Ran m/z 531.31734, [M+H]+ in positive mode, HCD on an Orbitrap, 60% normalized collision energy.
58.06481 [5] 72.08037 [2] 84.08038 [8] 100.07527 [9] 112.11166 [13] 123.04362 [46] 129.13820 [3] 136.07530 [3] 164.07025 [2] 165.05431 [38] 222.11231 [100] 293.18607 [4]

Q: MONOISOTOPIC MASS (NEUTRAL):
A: 530.3104
Q: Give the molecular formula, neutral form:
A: C28H42N4O6
Q: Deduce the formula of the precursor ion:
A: C28H43N4O6+
Q: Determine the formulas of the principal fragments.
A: 293.18607 C16H25N2O3+, 222.11231 C12H16NO3+, 165.05431 C9H9O3+, 123.04362 C7H7O2+, 112.11166 C7H14N+, 100.07527 C5H10NO+, 84.08038 C5H10N+, 58.06481 C3H8N+
Q: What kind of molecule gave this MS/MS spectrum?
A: Benzenoids / Phenols
Q: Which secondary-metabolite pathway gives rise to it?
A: Alkaloids > Ornithine alkaloids > Polyamines
Q: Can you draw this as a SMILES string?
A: NCCCN(CCCCNCCCNC(=O)CCc1ccc(O)c(O)c1)C(=O)CCc1ccc(O)c(O)c1
Q: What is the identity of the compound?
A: Kukoamine B
